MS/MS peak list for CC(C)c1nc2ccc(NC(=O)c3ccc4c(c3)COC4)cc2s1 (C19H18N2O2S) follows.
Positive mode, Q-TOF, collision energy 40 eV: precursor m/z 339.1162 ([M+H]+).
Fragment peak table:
91.055 87 C7H7+
119.050 303 C8H7O+
147.045 714 C9H7O2+
152.017 95
177.049 209 C9H9N2S+
179.040 172
191.065 54 C10H11N2S+
192.072 90 C10H12N2S+
194.065 206
219.060 53 C11H11N2OS+
296.098 73 C17H16N2OS+
297.070 224 C16H13N2O2S+
323.086 267 C18H15N2O2S+
324.094 788 C18H16N2O2S+
337.102 218
339.117 999 C19H19N2O2S+
